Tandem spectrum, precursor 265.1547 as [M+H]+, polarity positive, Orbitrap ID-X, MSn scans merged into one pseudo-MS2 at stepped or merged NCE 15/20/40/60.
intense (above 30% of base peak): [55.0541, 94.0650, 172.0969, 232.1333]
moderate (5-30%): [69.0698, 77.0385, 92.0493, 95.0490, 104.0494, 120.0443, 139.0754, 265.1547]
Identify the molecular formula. C14H20N2O3. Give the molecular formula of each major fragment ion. 232.1333 C14H18NO2+, 172.0969 C8H14NO3+, 95.0490 C6H7O+, 94.0650 C6H8N+, 55.0541 C4H7+. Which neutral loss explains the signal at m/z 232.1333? H3NO. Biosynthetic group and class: Amino acids and Peptides; Small peptides. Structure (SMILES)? N(O)C(=O)CCCCCCC(=O)Nc1ccccc1. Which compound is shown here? Vorinostat. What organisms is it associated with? Humicola fuscoatra.
